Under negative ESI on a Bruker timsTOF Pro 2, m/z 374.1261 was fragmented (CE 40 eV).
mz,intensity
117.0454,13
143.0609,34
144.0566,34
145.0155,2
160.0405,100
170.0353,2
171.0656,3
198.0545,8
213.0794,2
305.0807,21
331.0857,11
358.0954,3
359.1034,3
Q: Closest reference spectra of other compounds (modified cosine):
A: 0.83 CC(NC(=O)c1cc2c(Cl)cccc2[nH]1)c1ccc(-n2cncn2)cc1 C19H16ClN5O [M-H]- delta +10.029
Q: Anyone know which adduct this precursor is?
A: [M-H]-
Q: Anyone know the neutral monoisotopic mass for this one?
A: 375.1331
Q: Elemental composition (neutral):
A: C20H17N5O3
Q: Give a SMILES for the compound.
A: CC(NC(=O)c1ccc2c(c1)C(=O)N(C)C2=O)c1ccc(-n2cncn2)cc1
